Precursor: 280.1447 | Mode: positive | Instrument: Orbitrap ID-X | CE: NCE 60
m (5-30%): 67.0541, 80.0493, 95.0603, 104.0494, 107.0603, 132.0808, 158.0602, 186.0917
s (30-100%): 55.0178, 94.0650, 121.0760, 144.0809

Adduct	[M+H]+
Formula	C17H17N3O
Precursor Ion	C17H18N3O+
Fragments	186.0917 C12H12NO+, 158.0602 C10H8NO+, 144.0809 C10H10N+, 121.0760 C7H9N2+, 104.0494 C7H6N+, 95.0603 C5H7N2+, 94.0650 C6H8N+, 55.0178 C3H3O+
Rdbe	11
Class	Indoles and derivatives / N-alkylindoles
Name	Ramosetron
Smiles	n1c[nH]c2c1CCC(C(=O)c1cn(C)c3ccccc13)C2
